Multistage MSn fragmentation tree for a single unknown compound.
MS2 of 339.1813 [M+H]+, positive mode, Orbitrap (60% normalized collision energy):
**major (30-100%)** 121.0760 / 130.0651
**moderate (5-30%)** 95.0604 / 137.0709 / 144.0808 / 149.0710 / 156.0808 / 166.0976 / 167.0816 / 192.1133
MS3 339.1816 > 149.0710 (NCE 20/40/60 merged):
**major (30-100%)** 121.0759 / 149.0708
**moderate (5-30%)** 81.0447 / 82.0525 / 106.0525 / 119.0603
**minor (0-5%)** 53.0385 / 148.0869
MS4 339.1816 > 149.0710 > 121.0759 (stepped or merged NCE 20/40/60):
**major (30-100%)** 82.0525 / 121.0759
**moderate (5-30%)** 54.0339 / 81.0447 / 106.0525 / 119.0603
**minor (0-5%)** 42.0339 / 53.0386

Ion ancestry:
C19H23N4O2+ -(C11H14N2O)-> C8H9N2O+ -(CO)-> C7H9N2+
1. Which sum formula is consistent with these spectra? C19H22N4O2
2. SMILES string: O=C(NC(CO)Cc1c[nH]c2ccccc12)C1CCc2nccn2C1
